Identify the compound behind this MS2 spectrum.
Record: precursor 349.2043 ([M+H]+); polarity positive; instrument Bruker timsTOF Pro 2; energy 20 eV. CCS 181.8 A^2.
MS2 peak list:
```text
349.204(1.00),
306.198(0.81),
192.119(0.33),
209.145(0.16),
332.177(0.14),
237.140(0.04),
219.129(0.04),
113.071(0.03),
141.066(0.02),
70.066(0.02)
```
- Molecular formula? C18H25FN4O2
- Resolved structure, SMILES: Cc1ccc(F)c(N2CCCC(NC(=O)C3CCCN3C(N)=O)C2)c1
